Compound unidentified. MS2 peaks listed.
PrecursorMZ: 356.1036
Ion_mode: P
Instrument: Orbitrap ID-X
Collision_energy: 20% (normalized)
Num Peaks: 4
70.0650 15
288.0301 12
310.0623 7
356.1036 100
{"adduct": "[M+H]+", "formula": "C16H16F3N3OS", "groups": "amide, primary amine, benzene ring, pyrrolidine, thiazole, trifluoromethyl", "smiles": "Cc1sc(-c2ccc(C(F)(F)F)cc2)nc1C(=O)N1CCC(N)C1"}
